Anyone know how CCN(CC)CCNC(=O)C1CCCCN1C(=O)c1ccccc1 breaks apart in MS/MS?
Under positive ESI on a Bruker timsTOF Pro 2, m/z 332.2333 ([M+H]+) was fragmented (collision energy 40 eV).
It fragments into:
77.038 6 [C6H5+], 100.112 4 [C6H14N+], 105.034 100 [C7H5O+], 140.144 2, 141.103 5 [C7H13N2O+], 183.150 11 [C10H19N2O+], 188.108 23 [C12H14NO+]
